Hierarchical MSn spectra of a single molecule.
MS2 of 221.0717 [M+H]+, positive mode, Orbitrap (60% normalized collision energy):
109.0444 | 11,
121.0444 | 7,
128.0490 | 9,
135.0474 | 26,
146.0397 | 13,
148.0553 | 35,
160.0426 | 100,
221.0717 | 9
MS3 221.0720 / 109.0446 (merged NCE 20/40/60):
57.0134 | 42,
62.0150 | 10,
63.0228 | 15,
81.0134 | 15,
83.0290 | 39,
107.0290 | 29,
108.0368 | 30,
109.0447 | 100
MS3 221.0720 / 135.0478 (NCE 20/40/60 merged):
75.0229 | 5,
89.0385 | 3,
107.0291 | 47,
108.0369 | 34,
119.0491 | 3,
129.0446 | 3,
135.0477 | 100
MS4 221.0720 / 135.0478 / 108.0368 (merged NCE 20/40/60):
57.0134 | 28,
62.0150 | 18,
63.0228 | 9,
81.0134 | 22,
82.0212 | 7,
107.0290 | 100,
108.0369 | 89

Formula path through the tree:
C11H10FN2O2+, minus C4H4N2O2 gives C7H6F+
Chemical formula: C11H9FN2O2. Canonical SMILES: Cc1cc(F)ccc1-n1ccc(C(=O)O)n1. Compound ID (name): 1-(4-fluoro-2-methylphenyl)-1H-pyrazole-3-carboxylic acid.
